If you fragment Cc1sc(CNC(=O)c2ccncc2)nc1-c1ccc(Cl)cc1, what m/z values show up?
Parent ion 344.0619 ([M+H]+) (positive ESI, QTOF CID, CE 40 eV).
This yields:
strong (>30%): 181.996 222.014 [C11H9ClNS+]
medium (5-30%): 106.029 [C6H4NO+] 135.056 [C7H7N2O+] 176.028 180.988 187.045 [C11H9NS+] 210.014 [C10H9ClNS+]
weak (<5%): 79.042 [C5H5N+] 107.036 147.027 186.038 [C11H8NS+] 237.025 [C11H10ClN2S+] 326.052 [C17H13ClN3S+]
